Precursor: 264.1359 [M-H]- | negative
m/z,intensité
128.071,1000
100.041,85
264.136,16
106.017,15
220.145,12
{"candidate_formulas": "C13H19N3O3 (+2.0 ppm), C11H21F2N3S (+2.8 ppm), C13H19F4N (-8.2 ppm); 10 CHNOPSFCl formulas within 10 ppm", "formula": "C13H19N3O3", "precursor_ion": "C13H18N3O3-", "fragments": "128.071 C6H10NO2-; 100.041 C4H6NO2-", "smiles": "CCn1ccc(CC(=O)N(CC(=O)O)C2CCC2)n1", "instrument": "Bruker timsTOF Pro 2", "collision_energy": "stepped 20/40/60 eV", "ccs": "242.5"}
